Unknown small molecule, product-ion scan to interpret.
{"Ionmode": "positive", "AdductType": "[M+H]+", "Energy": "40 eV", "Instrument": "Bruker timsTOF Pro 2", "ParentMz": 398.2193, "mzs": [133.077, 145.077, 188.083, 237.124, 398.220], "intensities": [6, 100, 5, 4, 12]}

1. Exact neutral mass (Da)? 397.2114
2. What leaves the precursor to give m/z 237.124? C9H11N3
3. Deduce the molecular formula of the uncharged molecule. C21H27N5O3
4. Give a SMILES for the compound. COCCn1nc2c(c1C(=O)NCc1c(C)nc3ccccn13)CC(C)OC2C
